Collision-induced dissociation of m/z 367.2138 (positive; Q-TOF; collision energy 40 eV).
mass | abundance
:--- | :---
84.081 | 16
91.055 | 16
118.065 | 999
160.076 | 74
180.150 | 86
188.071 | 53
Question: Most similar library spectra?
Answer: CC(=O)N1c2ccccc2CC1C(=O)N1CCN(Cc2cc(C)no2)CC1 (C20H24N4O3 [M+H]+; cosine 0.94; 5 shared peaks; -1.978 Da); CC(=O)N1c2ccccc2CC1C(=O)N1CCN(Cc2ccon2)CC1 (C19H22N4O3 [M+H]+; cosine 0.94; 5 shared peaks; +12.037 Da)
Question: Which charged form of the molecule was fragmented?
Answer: [M+H]+
Question: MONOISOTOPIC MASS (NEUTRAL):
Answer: 366.2056
Question: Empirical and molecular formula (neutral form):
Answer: C21H26N4O2
Question: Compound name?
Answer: 1-[(2S)-2-[4-(1-ethyl-1H-pyrazol-4-yl)piperidine-1-carbonyl]-2,3-dihydro-1H-indol-1-yl]ethan-1-one
Question: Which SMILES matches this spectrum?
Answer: CCn1cc(C2CCN(C(=O)C3Cc4ccccc4N3C(C)=O)CC2)cn1
